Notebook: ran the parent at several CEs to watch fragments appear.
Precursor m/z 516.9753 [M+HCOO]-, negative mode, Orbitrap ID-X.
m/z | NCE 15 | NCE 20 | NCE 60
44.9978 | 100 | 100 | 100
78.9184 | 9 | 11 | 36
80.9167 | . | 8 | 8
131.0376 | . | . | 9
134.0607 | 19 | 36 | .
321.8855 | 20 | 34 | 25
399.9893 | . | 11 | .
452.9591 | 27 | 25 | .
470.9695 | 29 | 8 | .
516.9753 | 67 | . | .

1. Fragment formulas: 470.9695 C21H17Br2N2O-; 452.9591 C21H15Br2N2-; 321.8855 C12H6Br2N-; 134.0607 C8H8NO-; 78.9184 Br-
2. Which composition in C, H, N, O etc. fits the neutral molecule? C21H18Br2N2O
3. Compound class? Benzene and substituted derivatives / Biphenyls and derivatives
4. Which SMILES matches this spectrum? OC(CNc1ccccc1)Cn1c2ccc(Br)cc2c2cc(Br)ccc21
5. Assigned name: P7C3
